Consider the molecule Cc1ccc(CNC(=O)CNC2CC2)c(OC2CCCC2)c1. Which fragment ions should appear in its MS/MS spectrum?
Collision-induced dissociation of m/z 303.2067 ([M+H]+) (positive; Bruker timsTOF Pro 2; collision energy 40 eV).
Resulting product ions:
77.039  6.4; 91.054  9.4; 93.070  5.1; 121.065  100.0
